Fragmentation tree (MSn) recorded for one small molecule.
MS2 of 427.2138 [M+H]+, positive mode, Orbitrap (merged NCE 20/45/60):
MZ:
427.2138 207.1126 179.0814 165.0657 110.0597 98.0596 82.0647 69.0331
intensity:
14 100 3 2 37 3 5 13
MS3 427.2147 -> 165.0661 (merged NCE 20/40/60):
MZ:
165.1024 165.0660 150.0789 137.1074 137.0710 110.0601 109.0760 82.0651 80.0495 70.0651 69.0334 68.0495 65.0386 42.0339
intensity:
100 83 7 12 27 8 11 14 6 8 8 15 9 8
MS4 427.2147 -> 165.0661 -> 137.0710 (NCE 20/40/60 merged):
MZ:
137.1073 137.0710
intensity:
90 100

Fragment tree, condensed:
C23H28FN4O3+ -(C15H19FN2O)-> C8H9N2O2+ -(CO)-> C7H9N2O+
FORMULA	C23H27FN4O3
CLASS	Organoheterocyclic compounds > Pyridopyrimidines
NAME	Paliperidone
SMILES	Cc1nc2n(c(=O)c1CCN1CCC(c3noc4cc(F)ccc34)CC1)CCCC2O
